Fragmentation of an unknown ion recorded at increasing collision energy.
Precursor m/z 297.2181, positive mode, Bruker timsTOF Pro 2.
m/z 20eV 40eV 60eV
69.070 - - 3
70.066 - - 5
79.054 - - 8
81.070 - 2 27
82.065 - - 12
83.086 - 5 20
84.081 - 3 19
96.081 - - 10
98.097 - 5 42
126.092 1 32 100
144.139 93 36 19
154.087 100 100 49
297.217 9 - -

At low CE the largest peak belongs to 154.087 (C8H12NO2+); by high CE, 126.092 (C7H12NO+) is largest.
Question: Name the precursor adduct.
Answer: [M+H]+
Question: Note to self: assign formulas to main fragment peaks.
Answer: 154.087 C8H12NO2+, 144.139 C8H18NO+, 126.092 C7H12NO+, 98.097 C6H12N+, 96.081 C6H10N+, 84.081 C5H10N+, 83.086 C6H11+, 82.065 C5H8N+
Question: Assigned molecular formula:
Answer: C16H28N2O3
Question: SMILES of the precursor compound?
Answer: O=C1NCCCCC1CC(=O)N1CCC(CCCO)CC1
